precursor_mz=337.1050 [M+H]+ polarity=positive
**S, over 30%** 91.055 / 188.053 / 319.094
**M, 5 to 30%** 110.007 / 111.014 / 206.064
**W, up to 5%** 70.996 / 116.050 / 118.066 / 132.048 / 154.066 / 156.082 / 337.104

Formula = C16H20N2O2S2
Fragments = 319.094 C16H19N2OS2+, 188.053 C11H10NS+, 91.055 C7H7+
Neutral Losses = H2O (water) to 319.094
Rdbe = 8
Groups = amide, benzene ring, thiazole
Smiles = CCCNC(=O)CS(=O)Cc1csc(Cc2ccccc2)n1
Name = 2-[(2-benzyl-1,3-thiazol-4-yl)methanesulfinyl]-N-propylacetamide
Instrument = Bruker timsTOF Pro 2
Collision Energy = 20/40/60 eV combined
Ccs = 176.3
